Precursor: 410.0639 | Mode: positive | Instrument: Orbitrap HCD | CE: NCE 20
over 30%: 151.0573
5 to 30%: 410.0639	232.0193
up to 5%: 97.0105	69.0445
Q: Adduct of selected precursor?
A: [M+H]+
Q: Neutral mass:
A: 409.0573
Q: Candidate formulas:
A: C18H16ClNO8 (+0.4 ppm), C11H16ClN7O6S (-1.2 ppm), C19H20ClNO3S2 (-1.7 ppm); 117 CHNOPSFCl formulas within 5 ppm
Q: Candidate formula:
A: C19H20ClNO3S2
Q: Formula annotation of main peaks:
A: 232.0193 C9H11ClNO2S+, 151.0573 C9H11S+
Q: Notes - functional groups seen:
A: amide, sulfone, benzene ring, thiophene, aryl chloride
Q: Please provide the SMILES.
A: O=C(N1CC(S(=O)(=O)c2ccc(Cl)cc2)C1)C1(c2cccs2)CCCC1
